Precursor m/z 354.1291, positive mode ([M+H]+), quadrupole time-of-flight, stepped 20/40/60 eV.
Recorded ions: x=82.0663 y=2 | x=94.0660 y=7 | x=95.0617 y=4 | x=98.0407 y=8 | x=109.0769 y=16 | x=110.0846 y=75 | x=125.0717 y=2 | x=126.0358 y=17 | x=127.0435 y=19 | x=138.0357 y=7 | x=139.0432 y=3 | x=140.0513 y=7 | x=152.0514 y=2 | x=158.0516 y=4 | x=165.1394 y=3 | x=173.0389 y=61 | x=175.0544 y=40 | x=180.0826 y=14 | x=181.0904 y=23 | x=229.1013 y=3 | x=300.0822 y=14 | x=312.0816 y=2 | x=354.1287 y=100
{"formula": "C16H20FN3O3S", "smiles": "c1(C)nn(C)c(C)c1S(=O)(=O)Nc1cc(F)ccc1OCC1CC1"}
